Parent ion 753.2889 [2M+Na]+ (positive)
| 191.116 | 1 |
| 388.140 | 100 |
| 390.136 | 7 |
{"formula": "C18H24ClN3O3", "precursor_ion": "C36H48Cl2N6NaO6+", "groups": "amide; methoxy; urea; benzene ring; aryl chloride", "smiles": "COc1ccc(Cl)cc1CNC(=O)N1CCCN(C(=O)C2CC2)CC1", "instrument": "Bruker timsTOF Pro 2", "collision_energy": "20/40/60 eV combined", "ccs": "256.5"}
